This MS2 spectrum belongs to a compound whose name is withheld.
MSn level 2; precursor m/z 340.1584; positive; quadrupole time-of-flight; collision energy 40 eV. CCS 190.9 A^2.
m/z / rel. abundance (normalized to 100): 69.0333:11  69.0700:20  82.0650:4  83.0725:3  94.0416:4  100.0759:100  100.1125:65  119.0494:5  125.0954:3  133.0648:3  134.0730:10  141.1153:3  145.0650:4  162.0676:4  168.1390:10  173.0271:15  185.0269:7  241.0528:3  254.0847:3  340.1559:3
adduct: [M+H]+
formula: C17H25NO4S
smiles: CC(C1CC1)N(C)C(=O)CCCOc1ccc(S(C)(=O)=O)cc1
name: N-(1-cyclopropylethyl)-4-(4-methanesulfonylphenoxy)-N-methylbutanamide
